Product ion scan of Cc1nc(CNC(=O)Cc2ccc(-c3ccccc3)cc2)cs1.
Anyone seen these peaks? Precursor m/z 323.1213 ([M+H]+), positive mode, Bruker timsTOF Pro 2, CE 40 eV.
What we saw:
Tall:
112.022, 167.086
Medium:
70.995, 129.048
Short:
152.062, 165.070
